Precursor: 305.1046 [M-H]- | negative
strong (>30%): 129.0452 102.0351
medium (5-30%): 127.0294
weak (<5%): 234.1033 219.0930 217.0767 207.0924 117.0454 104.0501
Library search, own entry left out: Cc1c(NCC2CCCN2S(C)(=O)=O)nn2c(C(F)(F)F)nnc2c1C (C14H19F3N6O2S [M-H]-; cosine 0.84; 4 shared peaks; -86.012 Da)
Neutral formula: C17H14N4O2
Structure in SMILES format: NC(=O)C(NC(=O)c1cnc2ccccc2n1)c1ccccc1
Which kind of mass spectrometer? Bruker timsTOF Pro 2
Collision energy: 40 eV
Collision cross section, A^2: 176.6
